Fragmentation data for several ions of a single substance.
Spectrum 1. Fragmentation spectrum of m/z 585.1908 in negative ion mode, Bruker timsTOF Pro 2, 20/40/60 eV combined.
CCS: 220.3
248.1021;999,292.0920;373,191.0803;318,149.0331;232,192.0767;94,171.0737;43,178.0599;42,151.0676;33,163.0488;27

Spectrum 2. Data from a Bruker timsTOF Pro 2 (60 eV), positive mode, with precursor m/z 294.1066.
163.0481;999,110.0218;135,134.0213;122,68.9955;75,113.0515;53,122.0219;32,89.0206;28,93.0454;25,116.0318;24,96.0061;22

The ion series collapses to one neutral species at 293.0990 from 585.1908 as [2M-H]-; 293.0993 from 294.1066 as [M+H]+.
Formula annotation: C11H14F3N3O3. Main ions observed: from the [2M-H]- precursor, 292.0920 C11H13F3N3O3-; 248.1021 C10H13F3N3O-; 178.0599 C6H7F3N3-; 149.0331 C5H4F3N2-. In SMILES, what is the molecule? CC(C(=O)O)C(=O)N(C)Cc1cn(C)nc1C(F)(F)F. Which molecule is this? 2-methyl-2-[methyl({[1-methyl-3-(trifluoromethyl)-1H-pyrazol-4-yl]methyl})carbamoyl]acetic acid.
